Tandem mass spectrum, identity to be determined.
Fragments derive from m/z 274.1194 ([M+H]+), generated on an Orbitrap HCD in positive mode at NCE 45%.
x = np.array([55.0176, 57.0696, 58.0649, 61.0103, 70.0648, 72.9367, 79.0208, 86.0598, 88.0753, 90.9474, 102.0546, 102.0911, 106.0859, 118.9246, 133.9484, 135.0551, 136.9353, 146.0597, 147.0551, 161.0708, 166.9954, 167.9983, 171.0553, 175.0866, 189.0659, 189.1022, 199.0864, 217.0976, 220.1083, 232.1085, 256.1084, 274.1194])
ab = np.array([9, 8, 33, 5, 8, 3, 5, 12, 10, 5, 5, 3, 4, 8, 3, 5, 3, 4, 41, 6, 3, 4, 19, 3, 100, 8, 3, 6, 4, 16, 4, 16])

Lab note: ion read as [M+H]+, so M = 274.1194 - 1.0073 = 273.1121 Da.
Mass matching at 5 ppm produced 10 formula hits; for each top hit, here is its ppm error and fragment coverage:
C7H21ClN5O2P -0.1 ppm, 85%
C9H18F3N3OS -0.5 ppm, 63%
C11H16FN3O4 -1.3 ppm, 35%
C6H17ClFN7O2 +1.8 ppm, 67%
C14H15N3O3 +2.9 ppm, 89%
Formula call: C14H15N3O3 | +2.9 ppm | RDBE 9
What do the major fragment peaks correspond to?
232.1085 C12H14N3O2+, loss of C2H2O
189.0659 C10H9N2O2+, loss of C4H7NO
171.0553 C10H7N2O+, loss of C4H9NO2
147.0551 C8H7N2O+, loss of C6H9NO2
88.0753 C4H10NO+, loss of C10H6N2O2
86.0598 C4H8NO+, loss of C10H8N2O2
70.0648 C4H8N+, loss of C10H8N2O3
58.0649 C3H8N+, loss of C11H8N2O3
55.0176 C3H3O+, loss of C11H13N3O2
Substructure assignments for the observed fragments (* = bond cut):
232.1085 *Cc1ccc(N2C(=O)C(C)N(C)C2=O)cc1N*
58.0649 *C(C)N(*)C
Candidate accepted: CC1C(=O)N(c2ccc3c(c2)NC(=O)CC3)C(=O)N1C, C14H15N3O3.
